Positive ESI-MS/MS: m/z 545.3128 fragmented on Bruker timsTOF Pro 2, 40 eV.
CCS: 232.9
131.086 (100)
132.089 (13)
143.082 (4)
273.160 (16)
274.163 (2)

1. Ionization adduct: [2M+H]+
2. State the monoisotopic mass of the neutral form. 272.1525
3. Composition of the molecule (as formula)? C16H20N2O2
4. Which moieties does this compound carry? amide, lactam, benzene ring
5. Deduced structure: CN1CC(C(=O)NCc2ccc3c(c2)CCC3)CC1=O
